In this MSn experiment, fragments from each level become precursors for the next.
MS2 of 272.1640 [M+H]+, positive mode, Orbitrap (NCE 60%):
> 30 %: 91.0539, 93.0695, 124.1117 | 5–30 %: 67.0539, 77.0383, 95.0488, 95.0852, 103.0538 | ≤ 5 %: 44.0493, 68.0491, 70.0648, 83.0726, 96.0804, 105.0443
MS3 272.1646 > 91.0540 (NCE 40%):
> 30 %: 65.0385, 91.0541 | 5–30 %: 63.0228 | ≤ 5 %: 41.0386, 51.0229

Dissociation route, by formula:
C17H22NO2+ -(C10H15NO2)-> C7H7+
- Formula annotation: C17H21NO2
- Pathway/superclass/class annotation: Alkaloids; Ornithine alkaloids; Tropane alkaloids
- Name: Atropamine (Apoatropin)
- Any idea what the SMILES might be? C=C(C(=O)OC1CC2CCC(C1)N2C)c1ccccc1
